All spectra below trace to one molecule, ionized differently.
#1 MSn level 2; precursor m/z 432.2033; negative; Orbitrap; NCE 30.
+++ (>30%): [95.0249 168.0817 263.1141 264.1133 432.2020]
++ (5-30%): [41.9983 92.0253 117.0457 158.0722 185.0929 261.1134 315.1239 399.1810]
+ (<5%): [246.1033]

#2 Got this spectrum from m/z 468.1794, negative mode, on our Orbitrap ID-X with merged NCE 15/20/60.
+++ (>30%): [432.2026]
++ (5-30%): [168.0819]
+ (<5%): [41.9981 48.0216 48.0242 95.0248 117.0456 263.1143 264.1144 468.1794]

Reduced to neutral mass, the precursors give 433.2106 from 432.2033 as [M-H]-, 433.2100 from 468.1794 as [M+Cl]-.
1. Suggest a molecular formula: C24H27N5O3
2. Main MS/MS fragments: from the [M+Cl]- precursor, 432.2026 C24H26N5O3-; 168.0819 C12H10N-
3. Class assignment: Pyrimidines and pyrimidine derivatives
4. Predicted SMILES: O=C(CCCCCCNC(=O)c1cnc(N(c2ccccc2)c2ccccc2)nc1)NO
